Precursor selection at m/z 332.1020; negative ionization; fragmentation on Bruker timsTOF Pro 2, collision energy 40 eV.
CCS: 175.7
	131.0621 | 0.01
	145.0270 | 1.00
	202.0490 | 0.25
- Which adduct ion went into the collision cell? [M-H]-
- Monoisotopic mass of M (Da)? 333.1089
- Candidate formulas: C17H14F3N3O (+1.1 ppm), C11H25ClNO6P (-4.6 ppm), C10H25FN3O2PS2 (-5.1 ppm), C19H15N3O3 (-6.2 ppm); 71 CHNOPSFCl formulas within 10 ppm
- Formula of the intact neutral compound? C17H14F3N3O
- Annotate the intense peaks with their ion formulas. 202.0490 C9H7F3NO-; 145.0270 C7H4F3-
- Structure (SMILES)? CN(Cc1nc2ccccc2[nH]1)C(=O)c1ccc(C(F)(F)F)cc1
